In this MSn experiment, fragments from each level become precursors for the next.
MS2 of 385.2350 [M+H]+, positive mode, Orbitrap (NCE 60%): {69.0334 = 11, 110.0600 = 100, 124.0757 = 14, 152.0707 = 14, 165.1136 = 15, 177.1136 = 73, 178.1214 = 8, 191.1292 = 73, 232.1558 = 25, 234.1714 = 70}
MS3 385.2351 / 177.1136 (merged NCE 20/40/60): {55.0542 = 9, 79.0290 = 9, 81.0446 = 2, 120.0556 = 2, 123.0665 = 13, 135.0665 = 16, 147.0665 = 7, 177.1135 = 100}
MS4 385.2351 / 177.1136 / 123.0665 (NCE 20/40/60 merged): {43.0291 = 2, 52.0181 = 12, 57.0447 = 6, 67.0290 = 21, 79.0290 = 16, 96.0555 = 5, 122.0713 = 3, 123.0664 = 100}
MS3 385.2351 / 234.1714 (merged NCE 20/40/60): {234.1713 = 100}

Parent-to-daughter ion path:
C20H29N6O2+, minus C11H16N2O2 gives C9H13N4+, minus C4H6 gives C5H7N4+
C20H29N6O2+, minus C8H9NO2 gives C12H20N5+
Q: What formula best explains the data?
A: C20H28N6O2
Q: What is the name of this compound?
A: 3-(3,5-DIMETHYL-1,2-OXAZOL-4-YL)-1-(4-{2-ETHYL-2H,3H-IMIDAZO[1,2-C]PYRIMIDIN-7-YL}PIPERAZIN-1-YL)PROPAN-1-ONE
Q: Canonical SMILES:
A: CCC1CN2C=NC(N3CCN(C(=O)CCc4c(C)noc4C)CC3)=CC2=N1
